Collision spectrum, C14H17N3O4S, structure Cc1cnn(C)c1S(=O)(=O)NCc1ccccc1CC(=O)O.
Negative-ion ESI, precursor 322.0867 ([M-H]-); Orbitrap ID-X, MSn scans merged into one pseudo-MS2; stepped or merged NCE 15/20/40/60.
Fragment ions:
LOW ABUNDANCE, <5%:
95.0490 / 322.0864
LESS ABUNDANT, 5-30%:
63.9624 / 64.9701 / 79.9812
ABUNDANT, >30%:
77.9655 / 174.0341 / 278.0964
